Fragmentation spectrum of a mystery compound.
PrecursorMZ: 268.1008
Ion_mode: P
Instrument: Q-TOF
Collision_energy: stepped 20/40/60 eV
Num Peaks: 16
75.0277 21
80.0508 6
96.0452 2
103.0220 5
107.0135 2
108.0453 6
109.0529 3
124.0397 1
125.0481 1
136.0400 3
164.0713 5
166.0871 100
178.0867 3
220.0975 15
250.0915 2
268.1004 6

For [M+H]+ the neutral molecule weighs 268.1008 - 1.0073 = 267.0935.
Searched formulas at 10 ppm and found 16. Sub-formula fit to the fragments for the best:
C10H18FNO4S -2.0 ppm, 97%
C13H17NO3S +2.3 ppm, 100%
C8H18ClN5OS +5.5 ppm, 97%
Highest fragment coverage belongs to C13H17NO3S, which deviates by +2.3 ppm and has RDBE 6.
Annotated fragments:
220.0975 C12H14NO3+, loss of methanethiol (CH4S)
166.0871 C9H12NO2+, loss of C4H6OS
164.0713 C9H10NO2+, loss of C4H8OS
108.0453 C6H6NO+, loss of C7H12O2S
103.0220 C4H7OS+, loss of C9H11NO2
80.0508 C5H6N+, loss of C8H12O3S
75.0277 C3H7S+, loss of C10H11NO3
Formula C13H17NO3S - structure CSCCC(=O)Nc1ccc2c(c1)OCCCO2.
